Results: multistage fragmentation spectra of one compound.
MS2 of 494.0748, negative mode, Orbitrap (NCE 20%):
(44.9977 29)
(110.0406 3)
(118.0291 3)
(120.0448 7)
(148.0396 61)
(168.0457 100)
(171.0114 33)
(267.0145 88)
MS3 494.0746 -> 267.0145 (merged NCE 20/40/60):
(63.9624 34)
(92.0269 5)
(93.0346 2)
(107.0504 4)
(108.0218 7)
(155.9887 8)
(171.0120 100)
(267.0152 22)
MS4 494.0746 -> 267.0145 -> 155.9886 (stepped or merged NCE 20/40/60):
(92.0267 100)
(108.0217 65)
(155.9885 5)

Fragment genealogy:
C22H21FNO7S2- -(C10H10FNO4)-> C12H11O3S2- -(C6H7S)-> C6H4O3S-
adduct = [M+HCOO]-
formula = C21H20FNO5S2
smiles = COc1ccc(S(=O)(=O)C(CNC(=O)COc2ccccc2F)c2cccs2)cc1
